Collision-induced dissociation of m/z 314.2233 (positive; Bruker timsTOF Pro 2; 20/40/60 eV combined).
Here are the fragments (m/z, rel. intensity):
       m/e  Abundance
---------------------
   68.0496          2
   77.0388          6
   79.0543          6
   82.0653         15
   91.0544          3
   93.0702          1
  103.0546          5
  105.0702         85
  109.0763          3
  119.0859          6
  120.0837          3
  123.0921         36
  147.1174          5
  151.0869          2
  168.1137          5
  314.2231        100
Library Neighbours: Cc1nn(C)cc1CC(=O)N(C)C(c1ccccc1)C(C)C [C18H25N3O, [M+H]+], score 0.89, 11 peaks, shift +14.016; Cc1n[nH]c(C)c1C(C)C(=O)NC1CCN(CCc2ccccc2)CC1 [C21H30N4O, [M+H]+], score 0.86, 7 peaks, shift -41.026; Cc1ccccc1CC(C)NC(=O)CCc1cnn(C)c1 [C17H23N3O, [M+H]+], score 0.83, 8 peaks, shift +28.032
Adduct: [M+H]+
Neutral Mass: 313.2154
Candidate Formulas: C11H29ClFN7 (+1.0 ppm), C16H28FN3O2 (-1.7 ppm), C19H27N3O (+2.0 ppm), C17H32NO2P (-3.3 ppm), C13H29F2N3O3 (-5.3 ppm); 11 CHNOPSFCl formulas within 10 ppm
Formula: C19H27N3O
Smiles: c1cccc(C(NC(=O)Cc2c(C)nn(C)c2C)C(C)C)c1C
Name: N-[2-methyl-1-(2-methylphenyl)propyl]-2-(1,3,5-trimethyl-1H-pyrazol-4-yl)acetamide
